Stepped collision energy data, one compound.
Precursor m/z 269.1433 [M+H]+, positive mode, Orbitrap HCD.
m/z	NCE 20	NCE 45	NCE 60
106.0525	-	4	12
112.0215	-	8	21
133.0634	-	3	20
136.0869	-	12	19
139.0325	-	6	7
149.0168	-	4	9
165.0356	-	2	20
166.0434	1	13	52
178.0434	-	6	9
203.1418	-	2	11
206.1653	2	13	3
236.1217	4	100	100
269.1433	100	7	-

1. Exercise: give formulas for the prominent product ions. 206.1653 C12H20N3+; 203.1418 C12H17N3+; 166.0434 C7H8N3S+; 165.0356 C7H7N3S+; 136.0869 C7H10N3+; 133.0634 C7H7N3+; 106.0525 C6H6N2+
2. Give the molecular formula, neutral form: C12H20N4OS
3. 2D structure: CC(C)CCNc1ncnc2c1S(=N)(=O)CCC2
